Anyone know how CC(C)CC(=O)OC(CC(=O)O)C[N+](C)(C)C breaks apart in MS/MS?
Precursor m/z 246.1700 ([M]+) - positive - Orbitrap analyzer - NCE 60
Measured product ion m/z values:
large: 85.0280 [C4H5O2+] | medium: 57.0697 [C4H9+] 57.0333 [C3H5O+] 60.0805 [C3H10N+]
